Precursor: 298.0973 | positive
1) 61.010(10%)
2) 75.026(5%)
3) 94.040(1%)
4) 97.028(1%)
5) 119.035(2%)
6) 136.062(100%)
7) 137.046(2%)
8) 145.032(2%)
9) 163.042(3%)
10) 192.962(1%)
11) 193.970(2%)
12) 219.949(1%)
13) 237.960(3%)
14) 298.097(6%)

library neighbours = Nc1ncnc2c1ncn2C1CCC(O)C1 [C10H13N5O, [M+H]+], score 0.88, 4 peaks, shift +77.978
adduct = [M+H]+
formula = C11H15N5O3S
class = 5-deoxy-5-thionucleosides
smiles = Nc1ncnc2c1ncn2C1OC(CSC)C(O)C1O
name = Methylthioadenosine
reported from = Homo sapiens, Ephedra distachya and others
instrument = Orbitrap ID-X
collision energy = merged NCE 15/20/60
